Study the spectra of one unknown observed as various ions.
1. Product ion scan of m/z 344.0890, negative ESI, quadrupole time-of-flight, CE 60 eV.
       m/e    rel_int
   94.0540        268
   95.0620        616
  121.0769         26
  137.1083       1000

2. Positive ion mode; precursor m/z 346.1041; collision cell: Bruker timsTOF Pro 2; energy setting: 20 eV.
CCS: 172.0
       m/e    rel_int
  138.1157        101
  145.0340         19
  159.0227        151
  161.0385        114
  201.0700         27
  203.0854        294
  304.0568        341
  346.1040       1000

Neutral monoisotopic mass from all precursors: 345.0963 from 344.0890 as [M-H]-, 345.0968 from 346.1041 as [M+H]+.
Q: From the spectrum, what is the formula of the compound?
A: C14H17F2N3O3S
Q: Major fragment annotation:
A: from the [M+H]+ precursor, 304.0568 C11H12F2N3O3S+, 203.0854 C8H15N2O2S+, 138.1157 C8H14N2+
Q: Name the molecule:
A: N-(2,4-difluoro-6-hydroxyphenyl)-3,5-dimethyl-1-(propan-2-yl)-1H-pyrazole-4-sulfonamide
Q: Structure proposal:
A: Cc1nn(C(C)C)c(C)c1S(=O)(=O)Nc1c(O)cc(F)cc1F
